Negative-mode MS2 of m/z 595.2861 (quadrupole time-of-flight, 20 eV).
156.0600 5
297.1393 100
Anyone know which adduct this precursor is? [2M-H]-
Which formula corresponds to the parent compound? C13H22N4O2S
Any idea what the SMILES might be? CCCCc1nnc(NC(=O)NC2(CO)CCCC2)s1
